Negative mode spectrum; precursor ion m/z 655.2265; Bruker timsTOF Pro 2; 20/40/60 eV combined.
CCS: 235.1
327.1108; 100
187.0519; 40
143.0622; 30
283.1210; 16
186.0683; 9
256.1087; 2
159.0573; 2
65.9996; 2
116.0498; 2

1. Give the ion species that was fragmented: [2M-H]-
2. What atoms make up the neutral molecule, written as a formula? C16H16N4O4
3. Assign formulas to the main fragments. 283.1210 C15H15N4O2-; 187.0519 C10H7N2O2-; 143.0622 C9H7N2-
4. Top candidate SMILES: CN1CC(NC(=O)c2cc(C(=O)O)nn2-c2ccccc2)CC1=O
5. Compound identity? 5-[(1-methyl-5-oxopyrrolidin-3-yl)carbamoyl]-1-phenyl-1H-pyrazole-3-carboxylic acid
